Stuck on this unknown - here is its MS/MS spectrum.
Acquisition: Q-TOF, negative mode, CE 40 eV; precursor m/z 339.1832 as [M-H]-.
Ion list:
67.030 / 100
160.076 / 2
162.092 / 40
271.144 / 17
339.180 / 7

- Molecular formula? C19H24N4O2
- What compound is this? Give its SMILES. CCN(C)C(=O)c1cccc(C(=O)NC2CCCC2n2ccnc2)c1
